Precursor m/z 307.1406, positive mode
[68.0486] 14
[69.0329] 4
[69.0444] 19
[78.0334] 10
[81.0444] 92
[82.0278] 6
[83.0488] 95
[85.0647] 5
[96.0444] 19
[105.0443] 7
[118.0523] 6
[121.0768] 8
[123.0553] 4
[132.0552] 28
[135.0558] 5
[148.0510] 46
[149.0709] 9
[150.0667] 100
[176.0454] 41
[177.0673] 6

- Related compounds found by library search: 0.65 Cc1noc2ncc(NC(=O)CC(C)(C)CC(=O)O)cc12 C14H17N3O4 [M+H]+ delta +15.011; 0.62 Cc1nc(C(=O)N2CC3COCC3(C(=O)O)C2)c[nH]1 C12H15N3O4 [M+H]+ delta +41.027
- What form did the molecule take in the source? [M+H]+
- Possible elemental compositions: C14H18N4O4 (+1.7 ppm), C12H20F2N4OS (+2.4 ppm), C12H17F3N4O2 (+9.7 ppm); 28 CHNOPSFCl formulas within 10 ppm
- Candidate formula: C14H18N4O4
- Deduce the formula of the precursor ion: C14H19N4O4+
- Present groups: amide, methoxy, pyrazole
- Inferred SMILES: C(=O)(NC1COCCC1OC)c1cc(Cn2cccn2)on1
- Which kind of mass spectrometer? Bruker timsTOF Pro 2
- Collision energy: 40 eV
- CCS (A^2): 172.8
